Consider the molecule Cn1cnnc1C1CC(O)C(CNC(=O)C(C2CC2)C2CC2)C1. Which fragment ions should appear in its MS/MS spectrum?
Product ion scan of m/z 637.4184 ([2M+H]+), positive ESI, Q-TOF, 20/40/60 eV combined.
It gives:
INTENSE [over 30%]:
319.2138 [C17H27N4O2+]
MODERATE [5 to 30%]:
179.1306 [C9H15N4+] 301.2022 [C17H25N4O+]
FAINT [up to 5%]:
223.1192 [C10H15N4O2+] 197.1386 [C9H17N4O+] 205.1080 [C10H13N4O+] 162.1022 [C9H12N3+]
CCS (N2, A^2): 253.1
